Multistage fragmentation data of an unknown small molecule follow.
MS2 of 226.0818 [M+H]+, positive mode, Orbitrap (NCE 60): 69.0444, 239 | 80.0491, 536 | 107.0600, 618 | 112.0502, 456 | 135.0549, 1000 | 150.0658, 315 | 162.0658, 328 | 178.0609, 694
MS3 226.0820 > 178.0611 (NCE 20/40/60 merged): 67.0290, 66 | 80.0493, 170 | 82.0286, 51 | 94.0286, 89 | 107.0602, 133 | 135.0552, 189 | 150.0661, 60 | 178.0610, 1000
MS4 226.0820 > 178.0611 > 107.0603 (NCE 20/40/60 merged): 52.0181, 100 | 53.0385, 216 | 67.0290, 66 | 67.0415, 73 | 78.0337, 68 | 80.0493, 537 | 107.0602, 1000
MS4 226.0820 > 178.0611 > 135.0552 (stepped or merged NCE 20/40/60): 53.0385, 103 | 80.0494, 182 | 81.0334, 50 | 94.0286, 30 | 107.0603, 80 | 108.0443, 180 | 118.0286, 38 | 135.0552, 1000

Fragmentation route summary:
C9H12N3O4+ -(CH4O2)-> C8H8N3O2+ -(CHNO)-> C7H7N2O+
What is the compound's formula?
C9H11N3O4
Compound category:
Ethers
Predicted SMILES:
N=c1ccn2c(n1)OC1C(O)C(CO)OC12
What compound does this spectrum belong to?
Ancitabine
